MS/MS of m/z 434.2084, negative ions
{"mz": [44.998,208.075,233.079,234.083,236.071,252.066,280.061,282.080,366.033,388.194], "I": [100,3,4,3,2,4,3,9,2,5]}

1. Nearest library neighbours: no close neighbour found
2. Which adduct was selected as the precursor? [M+HCOO]-
3. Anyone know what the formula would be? C24H27N3O2
4. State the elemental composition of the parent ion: C25H28N3O4-
5. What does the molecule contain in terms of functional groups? amide, aniline nitrogen, benzene ring, piperazine
6. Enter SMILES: c12ccccc1N(C(C(=O)N1CCN(C(=O)C3CC3)CC1)c1ccccc1)CC2
7. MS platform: Orbitrap ID-X
8. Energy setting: NCE 20
